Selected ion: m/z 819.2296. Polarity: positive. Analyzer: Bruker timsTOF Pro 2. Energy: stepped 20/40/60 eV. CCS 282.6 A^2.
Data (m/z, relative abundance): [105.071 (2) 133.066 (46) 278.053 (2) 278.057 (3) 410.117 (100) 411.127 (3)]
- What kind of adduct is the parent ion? [2M+H]+
- What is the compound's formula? C21H19N3O4S
- Write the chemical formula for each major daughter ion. 133.066 C9H9O+
- Enter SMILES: O=C(NC1CCOc2ccccc21)c1ccc(S(=O)(=O)Nc2ccncc2)cc1
